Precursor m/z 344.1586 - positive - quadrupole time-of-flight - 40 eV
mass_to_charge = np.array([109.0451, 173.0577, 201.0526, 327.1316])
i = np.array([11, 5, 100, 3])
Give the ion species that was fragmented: [M+H]+. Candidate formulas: C13H30ClN3OS2 (-1.6 ppm), C16H20F3N3O2 (+1.6 ppm), C12H22N7O3P (-2.5 ppm), C12H27Cl2N5O2 (-8.3 ppm); 51 CHNOPSFCl formulas within 10 ppm. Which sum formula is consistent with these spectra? C16H20F3N3O2. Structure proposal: NC(=O)N1CCCN(C(=O)c2ccc(CCC(F)(F)F)cc2)CC1.
